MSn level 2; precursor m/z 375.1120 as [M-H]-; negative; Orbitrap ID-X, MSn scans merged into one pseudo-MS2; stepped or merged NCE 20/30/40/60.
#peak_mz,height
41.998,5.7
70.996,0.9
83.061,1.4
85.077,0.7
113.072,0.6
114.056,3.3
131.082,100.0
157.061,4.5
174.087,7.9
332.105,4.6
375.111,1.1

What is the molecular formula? C17H20N4O4S. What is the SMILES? NC(=O)NCCCC(NC(=O)Cc1csc(-c2ccccc2)n1)C(=O)O.
